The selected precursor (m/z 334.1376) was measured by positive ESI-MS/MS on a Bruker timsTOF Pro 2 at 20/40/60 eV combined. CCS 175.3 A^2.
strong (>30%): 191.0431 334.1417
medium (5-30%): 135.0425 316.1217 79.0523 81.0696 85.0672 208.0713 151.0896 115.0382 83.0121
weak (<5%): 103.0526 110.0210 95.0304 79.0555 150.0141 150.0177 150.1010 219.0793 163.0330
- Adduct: [M+H]+
- Possible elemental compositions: C15H22F2NO3P (-0.6 ppm), C14H18F3N3O3 (+0.9 ppm), C12H23F3NO4P (-4.1 ppm); 54 CHNOPSFCl formulas within 10 ppm
- Which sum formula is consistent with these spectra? C14H18F3N3O3
- Fragmentation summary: 191.0431 C7H6F3N2O+; 150.1010 C8H12N3+; 83.0121 C4H3O2+; 81.0696 C6H9+; 79.0523 C6H7+
- Structure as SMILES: Cc1nn(CC(F)(F)F)cc1C(=O)NC1CC(CCC(=O)O)C1
